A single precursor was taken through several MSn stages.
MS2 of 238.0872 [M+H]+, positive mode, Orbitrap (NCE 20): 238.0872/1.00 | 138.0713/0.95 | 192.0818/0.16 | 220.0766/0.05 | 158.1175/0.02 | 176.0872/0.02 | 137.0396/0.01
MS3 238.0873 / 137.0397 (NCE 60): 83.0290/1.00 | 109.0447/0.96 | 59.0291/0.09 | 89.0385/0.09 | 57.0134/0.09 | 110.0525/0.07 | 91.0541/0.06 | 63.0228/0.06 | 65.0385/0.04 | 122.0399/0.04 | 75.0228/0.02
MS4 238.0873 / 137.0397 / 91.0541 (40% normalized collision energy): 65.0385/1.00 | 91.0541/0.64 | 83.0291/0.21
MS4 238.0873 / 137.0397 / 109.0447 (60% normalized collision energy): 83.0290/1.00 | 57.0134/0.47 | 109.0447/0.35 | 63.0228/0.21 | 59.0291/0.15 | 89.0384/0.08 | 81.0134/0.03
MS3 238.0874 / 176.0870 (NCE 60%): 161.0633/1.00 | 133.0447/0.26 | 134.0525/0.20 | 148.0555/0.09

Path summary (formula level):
C12H13FNO3+, minus C4H7NO2 gives C8H6FO+, minus CO gives C7H6F+
C12H13FNO3+, minus CH2O3 gives C11H11FN+
formula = C12H12FNO3
smiles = O=C(O)C1CC(=O)N(c2ccc(C)c(F)c2)C1
name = 1-(3-fluoro-4-methylphenyl)-5-oxopyrrolidine-3-carboxylic acid
